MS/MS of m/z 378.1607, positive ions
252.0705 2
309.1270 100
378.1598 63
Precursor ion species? [M+H]+. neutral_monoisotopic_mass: 377.1522. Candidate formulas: C19H24ClF4N (+0.2 ppm), C16H25ClF5NO (-2.8 ppm), C17H23N5O3S (+3.3 ppm), C14H19N9O4 (-6.8 ppm); 94 CHNOPSFCl formulas within 10 ppm. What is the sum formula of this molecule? C17H23N5O3S. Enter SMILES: C(CNC(=O)c1cccc(S(=O)(=O)N2CCCCC2)c1)Cn1cncn1. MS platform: Bruker timsTOF Pro 2. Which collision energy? 20 eV. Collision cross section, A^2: 182.9.
